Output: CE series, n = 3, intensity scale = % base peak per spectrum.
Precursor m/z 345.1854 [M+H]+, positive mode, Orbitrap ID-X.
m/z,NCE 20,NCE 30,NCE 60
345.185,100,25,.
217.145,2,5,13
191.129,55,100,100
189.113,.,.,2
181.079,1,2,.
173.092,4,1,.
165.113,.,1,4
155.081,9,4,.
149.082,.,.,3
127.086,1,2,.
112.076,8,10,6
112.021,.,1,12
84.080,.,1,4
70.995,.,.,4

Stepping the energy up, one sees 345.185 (C17H25N6S+) lose its lead to 191.129 (C10H15N4+).
Question: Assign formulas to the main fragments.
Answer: 217.145 C12H17N4+, 191.129 C10H15N4+, 112.021 C5H6NS+
Question: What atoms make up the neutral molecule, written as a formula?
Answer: C17H24N6S
Question: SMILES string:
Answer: Cc1nc(CN2CCN(c3nccc(N4CCCC4)n3)CC2)cs1
